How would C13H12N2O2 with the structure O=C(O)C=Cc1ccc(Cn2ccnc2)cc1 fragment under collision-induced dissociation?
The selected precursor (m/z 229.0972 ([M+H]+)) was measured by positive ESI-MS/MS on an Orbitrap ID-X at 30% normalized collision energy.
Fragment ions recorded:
161.0597=999
115.0542=92
108.0805=34
